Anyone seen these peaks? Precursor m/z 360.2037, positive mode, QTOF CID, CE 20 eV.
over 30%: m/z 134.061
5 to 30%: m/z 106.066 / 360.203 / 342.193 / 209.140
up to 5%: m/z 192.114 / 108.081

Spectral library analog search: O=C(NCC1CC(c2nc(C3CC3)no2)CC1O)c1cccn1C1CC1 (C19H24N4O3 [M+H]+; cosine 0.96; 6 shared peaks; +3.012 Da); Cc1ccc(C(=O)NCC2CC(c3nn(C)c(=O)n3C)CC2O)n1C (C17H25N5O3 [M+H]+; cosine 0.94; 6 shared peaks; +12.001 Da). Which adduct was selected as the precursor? [M+H]+. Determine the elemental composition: C18H25N5O3. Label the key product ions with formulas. 342.193 C18H24N5O2+, 209.140 C10H17N4O+, 192.114 C10H14N3O+, 134.061 C8H8NO+, 106.066 C7H8N+. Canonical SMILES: Cn1nc(C2CC(O)C(CNC(=O)c3cccn3C3CC3)C2)n(C)c1=O.
